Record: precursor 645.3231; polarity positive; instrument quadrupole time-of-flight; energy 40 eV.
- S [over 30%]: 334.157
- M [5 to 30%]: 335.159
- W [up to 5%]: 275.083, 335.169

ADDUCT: [2M+Na]+
FORMULA: C15H25N3O2S
